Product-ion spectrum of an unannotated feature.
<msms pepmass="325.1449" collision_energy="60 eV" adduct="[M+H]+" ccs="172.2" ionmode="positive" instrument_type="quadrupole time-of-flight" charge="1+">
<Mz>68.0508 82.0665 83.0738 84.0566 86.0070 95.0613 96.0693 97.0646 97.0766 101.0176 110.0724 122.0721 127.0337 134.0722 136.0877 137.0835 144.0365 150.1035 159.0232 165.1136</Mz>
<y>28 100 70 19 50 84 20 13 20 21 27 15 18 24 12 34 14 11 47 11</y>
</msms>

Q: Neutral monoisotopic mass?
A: 324.1368
Q: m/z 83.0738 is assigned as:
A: C5H9N+
Q: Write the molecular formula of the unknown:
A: C13H20N6O2S
Q: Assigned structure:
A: Cc1nc(C2CCCCN2S(=O)(=O)c2cn(C)c(C)n2)n[nH]1
Q: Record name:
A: 1-[(1,2-dimethyl-1H-imidazol-4-yl)sulfonyl]-2-(5-methyl-1H-1,2,4-triazol-3-yl)piperidine
